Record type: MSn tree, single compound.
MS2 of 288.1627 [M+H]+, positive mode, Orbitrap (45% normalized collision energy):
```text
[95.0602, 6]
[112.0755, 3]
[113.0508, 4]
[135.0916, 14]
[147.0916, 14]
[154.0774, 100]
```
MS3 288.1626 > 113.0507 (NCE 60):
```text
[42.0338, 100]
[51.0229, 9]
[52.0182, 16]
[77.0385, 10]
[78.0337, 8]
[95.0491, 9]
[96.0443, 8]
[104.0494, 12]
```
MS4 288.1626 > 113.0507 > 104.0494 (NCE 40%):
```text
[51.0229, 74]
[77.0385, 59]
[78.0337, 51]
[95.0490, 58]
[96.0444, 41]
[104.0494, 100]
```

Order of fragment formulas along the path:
C15H19FN5+ -(C10H13N3)-> C5H6FN2+
Question: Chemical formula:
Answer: C15H18FN5
Question: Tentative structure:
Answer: Cc1cc(C)nc(C2CN(c3nc(C)nc(C)c3F)C2)n1
